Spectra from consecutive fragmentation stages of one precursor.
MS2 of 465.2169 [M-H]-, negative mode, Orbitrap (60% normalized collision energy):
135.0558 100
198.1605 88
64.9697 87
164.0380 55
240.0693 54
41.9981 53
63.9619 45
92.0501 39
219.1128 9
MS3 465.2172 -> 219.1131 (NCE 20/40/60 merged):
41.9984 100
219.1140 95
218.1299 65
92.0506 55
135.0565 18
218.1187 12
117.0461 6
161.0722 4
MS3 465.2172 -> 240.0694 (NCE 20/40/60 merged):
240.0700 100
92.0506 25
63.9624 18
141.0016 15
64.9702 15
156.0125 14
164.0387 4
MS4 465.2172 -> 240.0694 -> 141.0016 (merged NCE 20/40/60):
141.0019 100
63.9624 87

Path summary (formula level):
C22H33N4O5S- -(C11H19N3O2)-> C11H14NO3S- -(C5H9NO)-> C6H5O2S-
Which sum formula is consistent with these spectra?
C22H34N4O5S
Can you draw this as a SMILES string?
CCC(C)NC(=O)CN1CCN(C(=O)c2ccc(S(=O)(=O)NCC3CCCO3)cc2)CC1
